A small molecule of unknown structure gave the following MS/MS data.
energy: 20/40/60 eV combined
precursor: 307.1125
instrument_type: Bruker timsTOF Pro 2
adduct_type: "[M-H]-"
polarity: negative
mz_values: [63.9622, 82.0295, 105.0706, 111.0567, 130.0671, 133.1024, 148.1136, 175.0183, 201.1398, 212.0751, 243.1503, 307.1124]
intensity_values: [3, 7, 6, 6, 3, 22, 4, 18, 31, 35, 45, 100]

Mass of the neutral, [M-H]- basis: 307.1125 + 1.0073 = 308.1198 Da
10 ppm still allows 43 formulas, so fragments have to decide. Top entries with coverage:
C15H20N2O3S +1.0 ppm, 91%
C12H21FN2O4S -2.7 ppm, 49%
C10H15F3N6O2 -3.5 ppm, 50%
C9H21N6O2PS +4.4 ppm, 56%
C8H17FN8O2S +6.0 ppm, 57%
Most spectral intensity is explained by C15H20N2O3S; it sits at +1.0 ppm with RDBE 7.
Going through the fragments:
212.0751 C10H14NO2S-, loss of C5H5NO
175.0183 C5H7N2O3S-, loss of C10H12
133.1024 C10H13-, loss of C5H6N2O3S
105.0706 C8H9-, loss of C7H10N2O3S
82.0295 C4H4NO-, loss of C11H15NO2S
Cleaved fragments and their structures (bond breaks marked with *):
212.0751 *S(=O)(=O)NC(C)c1c(C)cccc1C
175.0183 *NS(=O)(=O)Cc1cc(C)on1
133.1024 *C(C)c1c(C)cccc1C
105.0706 *c1c(C)cccc1C
The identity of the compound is Cc1cc(CS(=O)(=O)NC(C)c2c(C)cccc2C)no1, formula C15H20N2O3S.
